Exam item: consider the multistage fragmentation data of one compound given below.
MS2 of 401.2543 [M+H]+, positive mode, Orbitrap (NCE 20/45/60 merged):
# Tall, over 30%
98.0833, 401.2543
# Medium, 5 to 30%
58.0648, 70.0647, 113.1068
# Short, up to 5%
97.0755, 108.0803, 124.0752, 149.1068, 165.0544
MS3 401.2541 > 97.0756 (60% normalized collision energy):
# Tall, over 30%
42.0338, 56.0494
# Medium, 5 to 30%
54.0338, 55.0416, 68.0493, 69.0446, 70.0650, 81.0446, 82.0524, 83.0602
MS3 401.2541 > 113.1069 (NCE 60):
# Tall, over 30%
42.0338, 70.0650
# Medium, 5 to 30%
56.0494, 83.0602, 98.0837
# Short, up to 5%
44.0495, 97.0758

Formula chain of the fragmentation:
C22H33N4O3+ -(C17H24N2O3)-> C5H9N2+
C22H33N4O3+ -(C16H20N2O3)-> C6H13N2+
formula	C22H32N4O3
smiles	C1CC(OCC#CCN2CCN(C)CC2)CCN1C(=O)c1noc2c1CCCC2
